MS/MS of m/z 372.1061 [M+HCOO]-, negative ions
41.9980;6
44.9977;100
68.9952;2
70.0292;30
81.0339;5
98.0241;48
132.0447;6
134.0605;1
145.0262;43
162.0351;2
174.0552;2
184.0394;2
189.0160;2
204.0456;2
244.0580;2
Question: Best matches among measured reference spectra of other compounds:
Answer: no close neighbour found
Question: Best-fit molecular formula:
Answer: C16H16F3NO3
Question: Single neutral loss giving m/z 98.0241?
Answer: C13H13F3O3
Question: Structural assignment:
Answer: C(NC(=O)c1ccccc1C(F)(F)F)C(C)(O)Cc1ccco1
Question: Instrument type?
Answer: Orbitrap ID-X
Question: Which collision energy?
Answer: NCE 60%
